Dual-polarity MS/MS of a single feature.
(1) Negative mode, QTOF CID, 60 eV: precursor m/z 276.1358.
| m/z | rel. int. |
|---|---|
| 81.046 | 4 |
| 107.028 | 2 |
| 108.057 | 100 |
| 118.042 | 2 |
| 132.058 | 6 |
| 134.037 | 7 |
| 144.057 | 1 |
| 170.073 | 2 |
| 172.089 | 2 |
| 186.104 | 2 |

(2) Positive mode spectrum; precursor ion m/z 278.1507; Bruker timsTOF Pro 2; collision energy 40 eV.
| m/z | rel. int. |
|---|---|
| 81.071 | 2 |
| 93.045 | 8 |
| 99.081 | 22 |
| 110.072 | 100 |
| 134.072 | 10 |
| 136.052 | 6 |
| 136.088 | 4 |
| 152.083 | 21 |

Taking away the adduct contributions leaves 277.1431 from 276.1358 as [M-H]-, 277.1434 from 278.1507 as [M+H]+.
formula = C14H19N3O3
fragments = from the [M+H]+ precursor, 152.083 C7H10N3O+; 134.072 C7H8N3+; 110.072 C5H8N3+; 99.081 C6H11O+; 93.045 C5H5N2+
smiles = c1ccnc(NC(=O)C2CCCOC2C)c1NC(C)=O
name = N-(3-acetamidopyridin-2-yl)-2-methyloxane-3-carboxamide
